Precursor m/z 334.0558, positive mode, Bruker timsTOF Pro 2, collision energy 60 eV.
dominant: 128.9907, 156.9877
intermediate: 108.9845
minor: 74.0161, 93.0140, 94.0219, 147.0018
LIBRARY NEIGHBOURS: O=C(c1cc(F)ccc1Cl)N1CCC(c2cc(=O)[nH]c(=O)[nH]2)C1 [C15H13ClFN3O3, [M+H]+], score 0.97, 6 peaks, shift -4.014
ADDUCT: [M+H]+
NEUTRAL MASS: 333.0480
FORMULA: C16H10ClF2N3O
FRAGMENTS: 128.9907 C6H3ClF+; 108.9845 C6H2Cl+
GROUPS: amide; benzene ring; pyrazole; aryl fluoride; aryl chloride
SMILES: O=C(Nc1cnn(-c2ccccc2F)c1)c1cc(Cl)ccc1F
